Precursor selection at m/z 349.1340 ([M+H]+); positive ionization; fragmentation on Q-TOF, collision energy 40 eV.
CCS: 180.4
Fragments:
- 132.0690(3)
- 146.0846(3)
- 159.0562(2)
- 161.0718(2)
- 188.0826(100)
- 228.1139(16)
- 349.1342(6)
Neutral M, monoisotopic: 348.1256
What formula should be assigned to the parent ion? C16H21N4O3S+
MS2 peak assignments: 228.1139 C13H14N3O+, 188.0826 C10H10N3O+, 132.0690 C8H8N2+
Any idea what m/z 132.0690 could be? C8H8N2+
Which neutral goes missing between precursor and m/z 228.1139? C3H7NO2S
Determine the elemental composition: C16H20N4O3S
In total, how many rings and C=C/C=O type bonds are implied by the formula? 9
Substructure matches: amide, sulfonamide, pyridine, pyrrolidine, imidazole
Top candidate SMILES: Cc1ccc2ncc(C(=O)N3CCC(S(=O)(=O)NC4CC4)C3)n2c1
